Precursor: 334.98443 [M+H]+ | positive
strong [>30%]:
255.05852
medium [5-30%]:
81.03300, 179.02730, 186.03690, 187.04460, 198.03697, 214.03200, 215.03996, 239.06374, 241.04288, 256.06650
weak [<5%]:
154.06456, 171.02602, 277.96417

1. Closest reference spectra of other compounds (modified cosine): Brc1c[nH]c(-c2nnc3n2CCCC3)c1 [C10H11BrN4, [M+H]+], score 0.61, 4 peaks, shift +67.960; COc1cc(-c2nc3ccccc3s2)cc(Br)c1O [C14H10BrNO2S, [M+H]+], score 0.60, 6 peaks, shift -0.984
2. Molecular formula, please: C14H11BrN2OS
3. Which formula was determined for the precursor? C14H12BrN2OS+
4. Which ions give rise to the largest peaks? 256.06650 C14H12N2OS+, 255.05852 C14H11N2OS+, 241.04288 C13H9N2OS+, 239.06374 C14H11N2S+, 179.02730 C8H7N2OS+
5. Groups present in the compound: benzene ring; thiophene; pyrimidine; aryl bromide
6. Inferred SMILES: Cc1sc2ncn(C)c(=O)c2c1-c1ccc(Br)cc1
7. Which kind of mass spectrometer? Orbitrap ID-X
8. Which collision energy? 60% (normalized)
